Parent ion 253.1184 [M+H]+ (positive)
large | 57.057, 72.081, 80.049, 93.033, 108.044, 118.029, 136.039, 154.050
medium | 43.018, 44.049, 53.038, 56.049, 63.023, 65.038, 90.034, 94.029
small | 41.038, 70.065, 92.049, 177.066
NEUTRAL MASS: 252.1110
FORMULA: C12H16N2O4
FRAGMENTS: 136.039 C7H6NO2+, 118.029 C7H4NO+, 108.044 C6H6NO+, 94.029 C5H4NO+, 90.034 C6H4N+, 80.049 C5H6N+, 72.081 C4H10N+, 57.057 C3H7N+
SMILES: Cc1nc(C(=O)N(C)CC(C)O)ccc1C(=O)O
INSTRUMENT: Orbitrap ID-X
COLLISION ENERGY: NCE 60%
